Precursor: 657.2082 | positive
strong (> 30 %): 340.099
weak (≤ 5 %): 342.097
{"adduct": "[2M+Na]+", "formula": "C14H20FNO4S", "instrument": "Bruker timsTOF Pro 2", "collision_energy": "20/40/60 eV combined", "ccs": "254.7"}
